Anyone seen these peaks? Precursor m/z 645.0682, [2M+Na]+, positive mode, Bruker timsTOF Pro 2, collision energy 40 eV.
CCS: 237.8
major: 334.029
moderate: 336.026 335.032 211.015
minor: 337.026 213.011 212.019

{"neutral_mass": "311.0398", "formula": "C12H13N3O3S2", "fragments": "334.029 C12H13N3NaO3S2+"}
